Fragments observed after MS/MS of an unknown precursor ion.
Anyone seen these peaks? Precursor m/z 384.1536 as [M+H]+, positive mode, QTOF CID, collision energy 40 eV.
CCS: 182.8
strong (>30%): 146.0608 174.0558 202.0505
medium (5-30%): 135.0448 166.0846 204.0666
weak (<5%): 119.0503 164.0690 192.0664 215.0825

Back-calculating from [M+H]+, 384.1536 - 1.0073 yields a neutral mass of 383.1463 Da.
Accurate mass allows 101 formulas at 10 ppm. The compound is C18H20F3N3O3 (+1.7 ppm, 9 rings plus double bonds).
Sub-formulas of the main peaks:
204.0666 C11H10NO3+, loss of C7H11F3N2
202.0505 C11H8NO3+, loss of C7H13F3N2
166.0846 C7H11F3N+, loss of C11H10N2O3
164.0690 C7H9F3N+, loss of C11H12N2O3
Formula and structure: C18H20F3N3O3; COc1ccc(-c2ocnc2C(=O)NCC2CCN(CC(F)(F)F)C2)cc1
